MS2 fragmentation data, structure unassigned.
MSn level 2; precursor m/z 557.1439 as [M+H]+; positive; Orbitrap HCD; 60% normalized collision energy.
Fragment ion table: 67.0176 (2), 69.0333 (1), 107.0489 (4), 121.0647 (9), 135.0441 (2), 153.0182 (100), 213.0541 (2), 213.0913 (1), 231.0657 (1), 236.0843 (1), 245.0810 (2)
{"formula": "C31H24O10", "name": "Sikokianin C", "smiles": "COc1ccc(C2Oc3cc(O)cc(O)c3C(=O)C2C2C(=O)c3c(O)cc(O)cc3OC2c2ccc(O)cc2)cc1", "main_genus": "Wikstroemia"}
